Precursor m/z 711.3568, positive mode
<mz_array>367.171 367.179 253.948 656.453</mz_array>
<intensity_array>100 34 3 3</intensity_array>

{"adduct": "[2M+Na]+", "formula": "C16H23F3N4O", "instrument": "Bruker timsTOF Pro 2", "collision_energy": "20 eV", "ccs": "234.2"}
